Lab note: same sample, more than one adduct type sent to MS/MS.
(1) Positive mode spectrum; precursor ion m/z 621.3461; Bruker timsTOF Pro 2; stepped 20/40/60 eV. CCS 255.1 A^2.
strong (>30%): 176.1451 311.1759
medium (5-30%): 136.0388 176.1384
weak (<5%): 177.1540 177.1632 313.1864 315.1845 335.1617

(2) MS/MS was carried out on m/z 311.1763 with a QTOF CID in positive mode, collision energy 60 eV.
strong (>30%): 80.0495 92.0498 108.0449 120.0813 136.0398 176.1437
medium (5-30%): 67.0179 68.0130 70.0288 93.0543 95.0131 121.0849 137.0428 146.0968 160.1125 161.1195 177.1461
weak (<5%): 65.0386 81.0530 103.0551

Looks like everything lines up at 310.1694 from 621.3461 as [2M+H]+; 310.1690 from 311.1763 as [M+H]+ neutral.
Question: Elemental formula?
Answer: C19H22N2O2
Question: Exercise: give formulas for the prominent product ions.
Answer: from the [M+H]+ precursor, 136.0398 C7H6NO2+, 120.0813 C8H10N+, 108.0449 C6H6NO+, 92.0498 C6H6N+, 80.0495 C5H6N+
Question: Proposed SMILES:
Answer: Cc1cc(=O)c(C(=O)N2CCc3cc(C(C)(C)C)ccc32)c[nH]1
